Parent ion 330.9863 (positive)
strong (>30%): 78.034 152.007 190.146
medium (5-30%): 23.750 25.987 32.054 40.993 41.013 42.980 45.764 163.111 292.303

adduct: [M+H]+
formula: C10H11BrN4O2S
precursor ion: C10H12BrN4O2S+
smiles: Cc1cc(C)c(S(=O)(=O)Nc2nc[nH]n2)cc1Br
name: 5-bromo-2,4-dimethyl-N-(1H-1,2,4-triazol-3-yl)benzene-1-sulfonamide
instrument: Bruker timsTOF Pro 2
collision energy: 20/40/60 eV combined
ccs: 245.4
